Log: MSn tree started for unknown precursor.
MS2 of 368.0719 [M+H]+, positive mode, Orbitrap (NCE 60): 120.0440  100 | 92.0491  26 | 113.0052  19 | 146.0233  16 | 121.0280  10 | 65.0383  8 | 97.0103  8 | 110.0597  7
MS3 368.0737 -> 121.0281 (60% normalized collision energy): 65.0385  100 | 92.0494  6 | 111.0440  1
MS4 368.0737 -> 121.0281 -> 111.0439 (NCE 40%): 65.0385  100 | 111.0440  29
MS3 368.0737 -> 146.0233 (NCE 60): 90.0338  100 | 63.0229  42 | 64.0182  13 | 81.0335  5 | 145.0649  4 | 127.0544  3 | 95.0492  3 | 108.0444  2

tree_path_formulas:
C15H18N3O4S2+ -(C7H14N2O2S2)-> C8H4NO2+
Give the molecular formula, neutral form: C15H17N3O4S2
Please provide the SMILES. CCNC(=O)c1ccc(NC(=O)Cc2ccc(S(N)(=O)=O)s2)cc1
